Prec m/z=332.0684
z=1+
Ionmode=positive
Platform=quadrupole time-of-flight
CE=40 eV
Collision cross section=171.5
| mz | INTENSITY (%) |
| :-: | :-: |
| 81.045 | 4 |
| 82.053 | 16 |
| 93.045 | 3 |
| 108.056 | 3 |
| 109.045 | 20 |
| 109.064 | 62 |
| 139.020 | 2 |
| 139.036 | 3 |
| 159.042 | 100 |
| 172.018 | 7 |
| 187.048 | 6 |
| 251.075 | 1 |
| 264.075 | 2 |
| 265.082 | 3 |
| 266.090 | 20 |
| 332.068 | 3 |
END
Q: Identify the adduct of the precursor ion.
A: [M+H]+
Q: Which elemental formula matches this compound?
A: C13H12F3N3O2S
Q: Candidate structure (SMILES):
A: Cc1ccnc(NS(=O)(=O)c2ccc(C(F)(F)F)cc2C)n1
Q: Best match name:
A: 2-methyl-N-(4-methylpyrimidin-2-yl)-4-(trifluoromethyl)benzene-1-sulfonamide
